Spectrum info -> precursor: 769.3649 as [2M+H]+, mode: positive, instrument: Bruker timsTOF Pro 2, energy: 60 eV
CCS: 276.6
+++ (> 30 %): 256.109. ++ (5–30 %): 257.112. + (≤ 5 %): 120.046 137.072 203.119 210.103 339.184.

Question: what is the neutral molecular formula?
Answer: C20H24N4O4
Question: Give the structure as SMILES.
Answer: C1CCCN(C(=O)c2cccc(NC(=O)c3ccn(C(C)C)n3)c2)C1C(=O)O
